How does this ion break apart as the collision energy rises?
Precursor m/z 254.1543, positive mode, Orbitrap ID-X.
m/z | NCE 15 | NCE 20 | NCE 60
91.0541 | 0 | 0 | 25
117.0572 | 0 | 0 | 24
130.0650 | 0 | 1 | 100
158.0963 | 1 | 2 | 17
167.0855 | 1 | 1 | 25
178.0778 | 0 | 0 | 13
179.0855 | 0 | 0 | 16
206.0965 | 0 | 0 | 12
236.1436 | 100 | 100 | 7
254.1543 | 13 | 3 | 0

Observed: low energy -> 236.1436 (C17H18N+) base peak; high energy -> 130.0650 (C9H8N+) base peak.
ADDUCT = [M+H]+
FORMULA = C17H19NO
SMILES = C1CCNC1C(O)(c1ccccc1)c1ccccc1
